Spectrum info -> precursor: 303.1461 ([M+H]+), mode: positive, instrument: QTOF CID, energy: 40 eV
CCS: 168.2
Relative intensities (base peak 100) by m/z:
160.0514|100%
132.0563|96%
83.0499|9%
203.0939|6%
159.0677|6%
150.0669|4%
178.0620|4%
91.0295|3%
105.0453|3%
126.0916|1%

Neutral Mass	302.1379
Precursor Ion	C15H19N4O3+
Fragments	203.0939 C10H11N4O+, 160.0514 C8H6N3O+, 159.0677 C8H7N4+, 132.0563 C7H6N3+, 83.0499 C5H7O+
Formula	C15H18N4O3
Rdbe	9
Groups	amide, pyridine, morpholine, imidazole
Smiles	Cn1cnc2c(C(=O)N3CCOC4(CCOC4)C3)ccnc21
